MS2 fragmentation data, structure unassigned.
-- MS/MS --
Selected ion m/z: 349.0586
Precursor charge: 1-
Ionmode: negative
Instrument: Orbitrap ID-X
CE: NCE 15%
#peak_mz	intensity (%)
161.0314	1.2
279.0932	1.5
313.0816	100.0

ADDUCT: [M+Cl]-
FORMULA: C17H15FN2OS
SMILES: c1ccc2c(SCC(=O)Nc3ccc(F)cc3)c(C)[nH]c2c1
